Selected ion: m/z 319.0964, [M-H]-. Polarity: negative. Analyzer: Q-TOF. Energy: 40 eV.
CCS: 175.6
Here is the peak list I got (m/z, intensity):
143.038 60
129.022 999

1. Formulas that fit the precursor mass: C14H25O2PS2 (+1.0 ppm), C15H17ClN4O2 (-1.0 ppm), C10H17ClF4N4O (+3.0 ppm), C11H12F4N6O (+8.8 ppm); 67 CHNOPSFCl formulas within 10 ppm
2. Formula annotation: C15H17ClN4O2
3. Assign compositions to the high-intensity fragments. 143.038 C6H8ClN2-, 129.022 C5H6ClN2-
4. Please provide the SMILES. Cc1nn(CC(=O)NC(C(N)=O)c2ccccc2)c(C)c1Cl
